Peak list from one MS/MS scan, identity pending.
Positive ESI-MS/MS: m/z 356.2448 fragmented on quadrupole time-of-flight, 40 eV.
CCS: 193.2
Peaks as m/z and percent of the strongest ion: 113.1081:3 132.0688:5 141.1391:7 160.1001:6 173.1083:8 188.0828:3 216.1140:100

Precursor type [M+H]+; M(neutral) = 356.2448 - 1.0073 = 355.2375 Da.
19 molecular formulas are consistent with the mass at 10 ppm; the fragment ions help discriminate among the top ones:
C12H31ClFN9 +0.1 ppm, 86%
C20H29N5O +0.9 ppm, 100%
C15H29F4N5 +4.5 ppm, 16%
On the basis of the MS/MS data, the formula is C20H29N5O (+0.9 ppm; 9 rings and double bonds).
Going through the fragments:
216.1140 C12H14N3O+, loss of C8H16N2
173.1083 C11H13N2+, loss of C9H17N3O
160.1001 C10H12N2+, loss of C10H18N3O
141.1391 C8H17N2+, loss of C12H13N3O
132.0688 C8H8N2+, loss of C12H22N3O
The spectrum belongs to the C20H29N5O compound CCn1c(CCNC(=O)N2CCC(N3CCCC3)C2)nc2ccccc21.
